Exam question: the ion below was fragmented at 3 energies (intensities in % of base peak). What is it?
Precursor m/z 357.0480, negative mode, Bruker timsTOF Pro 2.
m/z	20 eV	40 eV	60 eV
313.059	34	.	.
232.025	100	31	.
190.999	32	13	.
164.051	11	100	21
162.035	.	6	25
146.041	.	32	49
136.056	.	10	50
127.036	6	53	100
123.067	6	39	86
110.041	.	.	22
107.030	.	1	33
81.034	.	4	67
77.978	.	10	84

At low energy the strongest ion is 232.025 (C9H8F2NO2S-), but at high energy 127.036 (C7H5F2-) outgrows it.
Which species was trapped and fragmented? [M-H]-
What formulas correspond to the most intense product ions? 313.059 C12H11F2N4O2S-; 232.025 C9H8F2NO2S-; 190.999 C7H5F2O2S-; 127.036 C7H5F2-; 123.067 C5H7N4-; 107.030 C7H4F-; 77.978 CH2O2S-
Top-ranked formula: C13H12F2N4O4S
Structure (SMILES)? O=C(O)C1Cn2cnnc2CN1S(=O)(=O)Cc1ccc(F)cc1F
Name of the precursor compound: 7-[(2,4-difluorophenyl)methanesulfonyl]-5H,6H,7H,8H-[1,2,4]triazolo[4,3-a]pyrazine-6-carboxylic acid
